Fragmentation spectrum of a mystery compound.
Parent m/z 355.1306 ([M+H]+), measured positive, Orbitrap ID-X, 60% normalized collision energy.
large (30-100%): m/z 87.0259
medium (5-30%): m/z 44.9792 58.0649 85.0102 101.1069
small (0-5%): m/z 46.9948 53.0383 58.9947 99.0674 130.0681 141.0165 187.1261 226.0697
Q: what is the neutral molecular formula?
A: C17H23FN2OS2
Q: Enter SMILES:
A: O=C(CSc1ccc(F)cc1)N1CCCN(C2CCSC2)CC1
